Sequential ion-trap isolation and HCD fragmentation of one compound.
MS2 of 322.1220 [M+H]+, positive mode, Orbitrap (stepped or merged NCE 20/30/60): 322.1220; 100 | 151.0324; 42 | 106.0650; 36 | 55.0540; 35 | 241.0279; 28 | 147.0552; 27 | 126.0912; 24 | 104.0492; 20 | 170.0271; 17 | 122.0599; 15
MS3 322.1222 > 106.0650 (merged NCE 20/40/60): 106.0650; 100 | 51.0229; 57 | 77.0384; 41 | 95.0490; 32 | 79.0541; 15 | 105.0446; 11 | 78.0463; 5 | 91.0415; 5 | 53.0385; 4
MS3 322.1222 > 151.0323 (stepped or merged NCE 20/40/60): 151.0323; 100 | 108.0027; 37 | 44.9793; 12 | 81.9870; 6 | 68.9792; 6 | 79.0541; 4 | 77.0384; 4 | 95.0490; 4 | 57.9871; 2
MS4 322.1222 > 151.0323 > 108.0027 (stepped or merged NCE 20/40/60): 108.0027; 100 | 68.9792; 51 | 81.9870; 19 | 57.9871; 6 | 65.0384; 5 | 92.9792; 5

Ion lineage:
C15H20N3O3S+ -(C8H12N2O3S)-> C7H8N+
C15H20N3O3S+ -(C8H13NO3)-> C7H7N2S+ -(CH3N2)-> C6H4S+
Molecular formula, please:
C15H19N3O3S
Molecular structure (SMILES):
CC1CCN(C(=O)C2=NN(C)c3ccccc3S2(=O)=O)CC1
